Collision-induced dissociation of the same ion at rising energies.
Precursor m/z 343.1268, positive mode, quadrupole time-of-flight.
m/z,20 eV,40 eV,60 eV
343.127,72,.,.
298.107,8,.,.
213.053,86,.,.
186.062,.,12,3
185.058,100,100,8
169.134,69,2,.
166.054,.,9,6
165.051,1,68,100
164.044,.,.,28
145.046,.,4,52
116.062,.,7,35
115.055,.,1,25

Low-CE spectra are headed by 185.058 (C10H8F3+); high-CE spectra are headed by 165.051 (C10H7F2+).
Selected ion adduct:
[M+H]+
Peak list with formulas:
213.053 C11H8F3O+, 185.058 C10H8F3+, 165.051 C10H7F2+, 116.062 C9H8+
Formula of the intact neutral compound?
C16H17F3N2O3
What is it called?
4-{1-[3-(trifluoromethyl)phenyl]cyclopropanecarbonyl}morpholine-2-carboxamide
Suggested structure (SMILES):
NC(=O)C1CN(C(=O)C2(c3cccc(C(F)(F)F)c3)CC2)CCO1
